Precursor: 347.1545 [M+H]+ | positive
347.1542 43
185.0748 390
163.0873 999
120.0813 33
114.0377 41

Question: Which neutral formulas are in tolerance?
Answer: C25H18N2 (+0.6 ppm), C15H29Cl2FO3 (-1.6 ppm), C17H22N4O2S (+2.5 ppm), C10H27N4O5PS (+9.4 ppm); 69 CHNOPSFCl formulas within 10 ppm
Question: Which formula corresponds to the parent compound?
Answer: C17H22N4O2S
Question: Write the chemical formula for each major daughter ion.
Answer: 185.0748 C8H13N2OS+, 163.0873 C9H11N2O+, 120.0813 C8H10N+, 114.0377 C5H8NS+
Question: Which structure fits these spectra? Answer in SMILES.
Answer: CCc1ccnc(CNC(=O)N2CCOC(c3nc(C)cs3)C2)c1
Question: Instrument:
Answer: Bruker timsTOF Pro 2
Question: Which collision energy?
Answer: 20 eV
Question: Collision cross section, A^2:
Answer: 179.9
